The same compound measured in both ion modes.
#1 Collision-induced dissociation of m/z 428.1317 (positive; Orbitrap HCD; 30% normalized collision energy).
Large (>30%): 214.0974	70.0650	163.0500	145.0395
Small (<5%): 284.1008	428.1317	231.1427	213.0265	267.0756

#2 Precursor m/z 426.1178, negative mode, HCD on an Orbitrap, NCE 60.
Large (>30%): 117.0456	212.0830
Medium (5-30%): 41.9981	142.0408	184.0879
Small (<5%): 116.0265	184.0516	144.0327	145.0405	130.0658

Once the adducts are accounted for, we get 427.1244 from 428.1317 as [M+H]+; 427.1251 from 426.1178 as [M-H]-.
{"formula": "C21H16F3N5O2", "fragments": "from the [M+H]+ precursor, 284.1008 C13H13F3N3O+, 214.0974 C12H12N3O+, 145.0395 C8H5N2O+, 70.0650 C4H8N+", "smiles": "o1nc(-c2cccc(C(F)(F)F)c2)nc1C1CCCN1C(=O)c1n[nH]c2ccccc12", "name": "3-(2-{3-[3-(TRIFLUOROMETHYL)PHENYL]-1,2,4-OXADIAZOL-5-YL}PYRROLIDINE-1-CARBONYL)-1H-INDAZOLE"}
